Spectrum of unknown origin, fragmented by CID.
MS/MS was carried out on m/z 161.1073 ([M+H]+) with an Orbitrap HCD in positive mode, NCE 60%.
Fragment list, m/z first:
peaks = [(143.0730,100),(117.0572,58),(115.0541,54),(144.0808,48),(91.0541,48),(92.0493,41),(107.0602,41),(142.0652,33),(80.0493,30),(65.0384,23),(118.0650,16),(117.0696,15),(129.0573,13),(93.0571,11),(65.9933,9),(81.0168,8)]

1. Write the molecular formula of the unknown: C10H12N2
2. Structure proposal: C1=CCC(c2cccnc2)NC1
3. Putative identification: Anatabine
4. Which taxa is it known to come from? Nicotiana tabacum, Nicotiana alata, Nicotiana wigandioides, among others
